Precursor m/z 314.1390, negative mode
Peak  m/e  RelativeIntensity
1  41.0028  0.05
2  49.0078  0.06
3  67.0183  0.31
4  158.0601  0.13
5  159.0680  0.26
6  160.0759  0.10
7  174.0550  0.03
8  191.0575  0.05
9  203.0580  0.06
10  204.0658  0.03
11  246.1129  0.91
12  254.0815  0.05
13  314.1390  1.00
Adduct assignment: [M-H]-. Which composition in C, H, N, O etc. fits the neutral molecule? C18H21NO4. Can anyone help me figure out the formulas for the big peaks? 246.1129 C14H16NO3-, 160.0759 C10H10NO-, 159.0680 C10H9NO-, 158.0601 C10H8NO-, 67.0183 C4H3O-. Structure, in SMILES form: CC1=C(C(=O)OC(C)C)C(c2ccco2)C2=C(CCCC2=O)N1. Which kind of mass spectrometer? Orbitrap ID-X. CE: NCE 20/30/60 merged.
